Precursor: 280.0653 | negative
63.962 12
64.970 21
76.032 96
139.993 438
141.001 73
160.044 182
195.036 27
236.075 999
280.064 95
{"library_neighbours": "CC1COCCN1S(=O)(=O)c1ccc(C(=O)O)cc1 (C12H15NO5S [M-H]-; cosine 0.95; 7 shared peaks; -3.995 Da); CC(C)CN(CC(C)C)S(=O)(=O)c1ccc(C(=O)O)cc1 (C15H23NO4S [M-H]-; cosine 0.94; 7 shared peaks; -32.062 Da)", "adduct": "[M-H]-", "neutral_mass": "281.0722", "candidate_formulas": "C7H14F3NO7 (+1.2 ppm), C13H15NO4S (+1.4 ppm), C11H17F2NOS2 (+2.2 ppm), C12H18Cl2FNO (-8.4 ppm), C10H17Cl2N3O2 (+9.9 ppm); 31 CHNOPSFCl formulas within 10 ppm", "formula": "C13H15NO4S", "smiles": "C=CCN(CC=C)S(=O)(=O)c1ccc(C(=O)O)cc1", "instrument": "Bruker timsTOF Pro 2", "collision_energy": "20/40/60 eV combined", "ccs": "231.0"}
